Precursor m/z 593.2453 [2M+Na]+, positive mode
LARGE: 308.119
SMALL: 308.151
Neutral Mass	285.1277
Formula	C16H16FN3O
Rdbe	10
Instrument	Bruker timsTOF Pro 2
Collision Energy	40 eV
Ccs	243.0
